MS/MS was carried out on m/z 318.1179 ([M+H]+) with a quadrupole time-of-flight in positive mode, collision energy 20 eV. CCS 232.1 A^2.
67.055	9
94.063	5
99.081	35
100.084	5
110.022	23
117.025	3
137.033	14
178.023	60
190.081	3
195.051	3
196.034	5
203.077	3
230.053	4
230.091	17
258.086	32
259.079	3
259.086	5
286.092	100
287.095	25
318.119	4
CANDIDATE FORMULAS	C12H14F3N5O2 (+2.1 ppm), C7H15ClF3N9 (+4.8 ppm), C12H23ClF2NO2P (-5.3 ppm), C11H16FN5O5 (-9.2 ppm); 47 CHNOPSFCl formulas within 10 ppm
FORMULA	C12H14F3N5O2
NEUTRAL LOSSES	CH4O (methanol) to 286.092
NAME	3-(1-methoxycyclopentyl)-5-[1-methyl-5-(trifluoromethyl)-1H-1,2,3-triazol-4-yl]-1,2,4-oxadiazole
SMILES	COC1(c2noc(-c3nnn(C)c3C(F)(F)F)n2)CCCC1
